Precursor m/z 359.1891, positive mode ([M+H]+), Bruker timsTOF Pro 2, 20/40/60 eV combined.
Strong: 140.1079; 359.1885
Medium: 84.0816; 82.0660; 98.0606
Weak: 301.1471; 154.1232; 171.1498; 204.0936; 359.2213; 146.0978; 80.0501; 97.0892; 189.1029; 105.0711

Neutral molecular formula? C19H23FN4O2. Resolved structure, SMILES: C=CCOC1CCN(CC(=O)Nc2cc(C)nn2-c2ccccc2F)C1.
